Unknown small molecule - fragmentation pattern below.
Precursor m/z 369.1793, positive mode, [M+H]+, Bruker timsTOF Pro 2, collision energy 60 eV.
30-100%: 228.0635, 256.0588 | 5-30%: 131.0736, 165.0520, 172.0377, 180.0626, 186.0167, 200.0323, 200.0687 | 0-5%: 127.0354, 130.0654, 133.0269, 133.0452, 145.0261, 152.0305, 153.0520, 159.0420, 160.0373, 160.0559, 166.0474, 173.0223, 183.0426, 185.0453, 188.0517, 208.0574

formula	C19H23F3N2O2
name	1-{3-[(2R,6S)-2,6-dimethylpiperidine-1-carbonyl]-5-(trifluoromethyl)phenyl}pyrrolidin-2-one
smiles	C1CCC(C)N(C(=O)c2cc(N3CCCC3=O)cc(C(F)(F)F)c2)C1C
